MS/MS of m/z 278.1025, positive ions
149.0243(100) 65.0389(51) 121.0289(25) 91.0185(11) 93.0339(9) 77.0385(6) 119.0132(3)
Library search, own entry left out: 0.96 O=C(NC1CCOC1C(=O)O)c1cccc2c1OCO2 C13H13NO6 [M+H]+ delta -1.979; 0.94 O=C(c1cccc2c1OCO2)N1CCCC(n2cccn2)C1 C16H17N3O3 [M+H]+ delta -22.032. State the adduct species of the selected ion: [M+H]+. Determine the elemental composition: C14H15NO5. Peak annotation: 149.0243 C8H5O3+; 121.0289 C7H5O2+; 93.0339 C6H5O+; 91.0185 C6H3O+; 65.0389 C5H5+. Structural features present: carboxylic acid, amide, benzene ring, piperidine. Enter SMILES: O=C(O)C1CCCN(C(=O)c2cccc3c2OCO3)C1. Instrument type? Bruker timsTOF Pro 2. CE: 60 eV. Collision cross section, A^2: 157.0.
